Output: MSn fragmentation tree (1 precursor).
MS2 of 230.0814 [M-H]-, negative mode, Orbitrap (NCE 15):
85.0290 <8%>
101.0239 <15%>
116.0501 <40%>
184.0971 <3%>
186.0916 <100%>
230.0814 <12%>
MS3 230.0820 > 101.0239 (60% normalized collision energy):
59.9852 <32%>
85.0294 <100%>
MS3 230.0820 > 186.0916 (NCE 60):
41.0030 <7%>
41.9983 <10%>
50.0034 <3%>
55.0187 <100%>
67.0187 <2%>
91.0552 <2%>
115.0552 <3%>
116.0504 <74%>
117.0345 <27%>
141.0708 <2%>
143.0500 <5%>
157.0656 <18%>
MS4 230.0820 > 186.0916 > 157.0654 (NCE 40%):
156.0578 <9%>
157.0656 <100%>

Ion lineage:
C13H12NO3- -(C9H7N)-> C4H5O3-
C13H12NO3- -(CO2)-> C12H12NO- -(CH3N)-> C11H9O-
FORMULA	C13H13NO3
SMILES	O=C(O)C1(C(=O)N2Cc3ccccc3C2)CC1
